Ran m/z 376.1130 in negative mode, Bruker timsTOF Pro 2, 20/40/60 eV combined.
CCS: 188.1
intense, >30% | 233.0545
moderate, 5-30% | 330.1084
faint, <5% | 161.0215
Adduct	[M+HCOO]-
Formula	C14H16F3N3O3
Precursor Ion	C15H17F3N3O5-
Smiles	CN1CC(NC(=O)NCc2ccc(OC(F)F)c(F)c2)CC1=O
